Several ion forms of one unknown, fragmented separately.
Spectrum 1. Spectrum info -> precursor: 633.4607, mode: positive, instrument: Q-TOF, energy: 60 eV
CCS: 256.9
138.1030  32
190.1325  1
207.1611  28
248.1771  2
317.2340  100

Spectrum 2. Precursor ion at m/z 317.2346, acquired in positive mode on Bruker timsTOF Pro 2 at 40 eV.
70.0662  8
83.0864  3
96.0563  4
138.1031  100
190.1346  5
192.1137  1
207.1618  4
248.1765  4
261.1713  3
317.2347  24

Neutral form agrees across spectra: 316.2267 from 633.4607 as [2M+H]+, 316.2273 from 317.2346 as [M+H]+.
FORMULA: C18H28N4O
FRAGMENTS: from the [M+H]+ precursor, 207.1618 C11H19N4+; 190.1346 C11H16N3+; 138.1031 C7H12N3+; 96.0563 C4H6N3+; 70.0662 C4H8N+
SMILES: C1CC(c2nnc3n2CCCCC3)N(C(=O)C2CC(C)(C)C2)C1
